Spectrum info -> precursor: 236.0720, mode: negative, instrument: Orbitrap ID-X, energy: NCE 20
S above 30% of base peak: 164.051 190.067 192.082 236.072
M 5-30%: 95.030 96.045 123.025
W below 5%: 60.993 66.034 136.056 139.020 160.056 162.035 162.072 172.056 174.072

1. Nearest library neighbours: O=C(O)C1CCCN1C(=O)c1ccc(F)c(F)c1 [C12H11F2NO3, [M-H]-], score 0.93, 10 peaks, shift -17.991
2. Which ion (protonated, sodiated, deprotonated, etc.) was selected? [M-H]-
3. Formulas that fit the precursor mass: C12H12FNO3 (-3.6 ppm), C7H15N3O4S (+4.0 ppm), C10H12ClN5 (+4.9 ppm); 10 CHNOPSFCl formulas within 5 ppm
4. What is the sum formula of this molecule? C12H12FNO3
5. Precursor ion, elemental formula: C12H11FNO3-
6. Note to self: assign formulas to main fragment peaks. 192.082 C11H11FNO-, 190.067 C11H9FNO-, 123.025 C7H4FO-, 96.045 C5H6NO-, 95.030 C6H4F-
7. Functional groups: carboxylic acid, amide, benzene ring, pyrrolidine, aryl fluoride
8. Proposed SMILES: O=C(c1ccc(F)cc1)N1CCCC1C(=O)O
